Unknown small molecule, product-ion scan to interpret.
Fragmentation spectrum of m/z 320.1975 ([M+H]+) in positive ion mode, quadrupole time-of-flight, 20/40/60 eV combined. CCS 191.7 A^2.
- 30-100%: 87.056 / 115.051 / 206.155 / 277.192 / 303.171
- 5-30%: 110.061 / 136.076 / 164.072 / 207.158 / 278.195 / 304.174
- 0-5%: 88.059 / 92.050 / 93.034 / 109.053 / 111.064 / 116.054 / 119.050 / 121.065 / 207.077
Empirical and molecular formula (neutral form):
C17H25N3O3
SMILES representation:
CC(NC(N)=O)C(=O)Nc1ccc(OCC2CCCCC2)cc1
